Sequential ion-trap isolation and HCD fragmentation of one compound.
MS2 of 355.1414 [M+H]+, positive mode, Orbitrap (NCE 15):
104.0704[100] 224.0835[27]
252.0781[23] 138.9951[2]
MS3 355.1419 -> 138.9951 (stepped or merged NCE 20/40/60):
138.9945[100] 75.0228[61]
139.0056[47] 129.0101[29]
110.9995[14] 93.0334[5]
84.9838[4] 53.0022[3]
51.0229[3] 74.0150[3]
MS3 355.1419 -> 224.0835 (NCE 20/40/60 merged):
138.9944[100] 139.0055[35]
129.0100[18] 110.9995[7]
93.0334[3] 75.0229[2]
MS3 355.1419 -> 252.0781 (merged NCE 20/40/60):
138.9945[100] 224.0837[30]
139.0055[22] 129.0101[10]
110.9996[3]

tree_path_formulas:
C17H24ClN2O4+ -(C10H20N2O3)-> C7H4ClO+
C17H24ClN2O4+ -(C5H9NO3)-> C12H15ClNO+
C17H24ClN2O4+ -(C4H9NO2)-> C13H15ClNO2+
FORMULA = C17H23ClN2O4
SMILES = c1(C(=O)NC(CC(C)C)C(=O)NCCC(=O)OC)ccc(Cl)cc1
